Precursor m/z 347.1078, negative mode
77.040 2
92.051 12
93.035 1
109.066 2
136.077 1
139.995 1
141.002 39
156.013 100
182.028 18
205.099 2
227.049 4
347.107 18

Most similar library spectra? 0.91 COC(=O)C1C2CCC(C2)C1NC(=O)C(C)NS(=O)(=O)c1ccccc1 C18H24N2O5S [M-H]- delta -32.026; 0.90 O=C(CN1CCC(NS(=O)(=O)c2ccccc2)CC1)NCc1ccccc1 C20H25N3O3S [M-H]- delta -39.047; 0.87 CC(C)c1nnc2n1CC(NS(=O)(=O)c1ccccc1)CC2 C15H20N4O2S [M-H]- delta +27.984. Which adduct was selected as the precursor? [M-H]-. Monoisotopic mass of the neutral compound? 348.1144. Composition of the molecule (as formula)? C17H20N2O4S. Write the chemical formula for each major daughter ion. 182.028 C8H8NO2S-; 156.013 C6H6NO2S-; 141.002 C6H5O2S-. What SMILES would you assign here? CC(NS(=O)(=O)c1ccccc1)C(=O)NC1CCCc2occc21. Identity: (2S)-2-benzenesulfonamido-N-(4,5,6,7-tetrahydro-1-benzofuran-4-yl)propanamide. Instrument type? Bruker timsTOF Pro 2. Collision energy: 40 eV. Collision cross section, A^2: 181.7.
